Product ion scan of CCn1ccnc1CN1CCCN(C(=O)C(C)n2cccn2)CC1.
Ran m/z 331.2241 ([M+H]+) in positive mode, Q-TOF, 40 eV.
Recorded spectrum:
109.0765	100	C6H9N2+
192.1141	62	C10H14N3O+
81.0450	15	C4H5N2+
235.1559	13	C12H19N4O+
95.0609	11	C5H7N2+
98.0604	8	C5H8NO+
180.1137	7	C9H14N3O+
166.0987	2	C8H12N3O+
Ion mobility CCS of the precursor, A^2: 171.0
